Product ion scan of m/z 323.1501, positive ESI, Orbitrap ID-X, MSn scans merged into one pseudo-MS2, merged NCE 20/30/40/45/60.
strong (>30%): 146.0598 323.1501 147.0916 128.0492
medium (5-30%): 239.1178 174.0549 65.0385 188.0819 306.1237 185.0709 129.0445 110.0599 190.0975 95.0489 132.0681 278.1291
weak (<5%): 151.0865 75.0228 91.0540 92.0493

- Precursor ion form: [M+H]+
- Monoisotopic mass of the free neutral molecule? 322.1430
- Formula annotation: C18H18N4O2
- Molecule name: 3-[1-(ISOQUINOLINE-1-CARBONYL)PIPERIDIN-4-YL]-1,2-OXAZOL-5-AMINE
- Which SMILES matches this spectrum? Nc1cc(C2CCN(C(=O)c3nccc4ccccc34)CC2)no1
